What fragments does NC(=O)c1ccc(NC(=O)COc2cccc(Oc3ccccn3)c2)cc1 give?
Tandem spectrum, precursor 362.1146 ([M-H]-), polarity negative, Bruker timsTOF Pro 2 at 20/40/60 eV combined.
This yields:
>30%	186.0561	94.0300	304.1094	362.1146
5-30%	136.0408	135.0563	142.0661
<5%	118.0300	144.0458	91.0184	92.0510	93.0348
Collision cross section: 183.9
